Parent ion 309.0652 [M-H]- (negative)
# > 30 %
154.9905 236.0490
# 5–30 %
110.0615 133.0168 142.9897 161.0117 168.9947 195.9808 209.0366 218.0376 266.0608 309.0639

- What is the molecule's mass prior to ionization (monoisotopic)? 310.0720
- Formula: C14H15ClN2O4
- What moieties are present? phenol, urea, benzene ring, aryl chloride
- Please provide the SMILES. CN1C(=O)NC2c3cc(Cl)cc(O)c3OC13CCOCC23
- MS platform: Bruker timsTOF Pro 2
- Energy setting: 40 eV
- Collision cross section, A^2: 168.2
